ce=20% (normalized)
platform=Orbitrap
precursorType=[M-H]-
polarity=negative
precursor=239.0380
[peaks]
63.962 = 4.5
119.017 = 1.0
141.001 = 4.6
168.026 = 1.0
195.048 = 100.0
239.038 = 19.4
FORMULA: C11H12O4S
SMILES: c1cc(S(=O)(=O)C2CCC2)ccc1C(=O)O
